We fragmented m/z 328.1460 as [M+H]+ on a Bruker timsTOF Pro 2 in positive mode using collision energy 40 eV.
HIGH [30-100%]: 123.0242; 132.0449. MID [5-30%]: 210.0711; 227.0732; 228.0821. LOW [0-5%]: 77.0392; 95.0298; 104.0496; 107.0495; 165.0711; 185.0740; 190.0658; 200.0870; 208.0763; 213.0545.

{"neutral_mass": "327.1383", "fragments": "228.0821 C14H11FNO+; 132.0449 C8H6NO+; 123.0242 C7H4FO+", "formula": "C18H18FN3O2", "groups": "amide, urea, benzene ring, aryl fluoride", "smiles": "O=C(NCc1cccc(NC(=O)c2ccc(F)cc2)c1)NC1CC1"}
